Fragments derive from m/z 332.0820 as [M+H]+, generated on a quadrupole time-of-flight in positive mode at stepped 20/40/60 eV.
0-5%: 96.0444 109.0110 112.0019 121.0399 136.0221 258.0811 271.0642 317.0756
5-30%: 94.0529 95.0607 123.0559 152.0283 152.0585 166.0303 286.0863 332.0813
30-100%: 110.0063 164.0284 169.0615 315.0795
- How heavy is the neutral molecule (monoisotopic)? 331.0739
- Any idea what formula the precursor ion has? C14H14N5O3S+
- Dominant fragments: 315.0795 C14H13N5O2S+; 258.0811 C12H12N5S+; 169.0615 C7H9N2O3+; 164.0284 C7H6N3S+; 152.0283 C6H6N3S+; 123.0559 C6H7N2O+; 95.0607 C5H7N2+; 94.0529 C5H6N2+
- Identify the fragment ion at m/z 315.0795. C14H13N5O2S+
- Name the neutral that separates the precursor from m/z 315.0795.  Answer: HO
- MolecularFormula: C14H13N5O3S
- Substructures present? methoxy, aniline nitrogen, nitro, benzene ring, thiophene
- Connectivity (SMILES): COc1cc(NCc2nc(-c3cccs3)n[nH]2)ccc1[N+](=O)[O-]
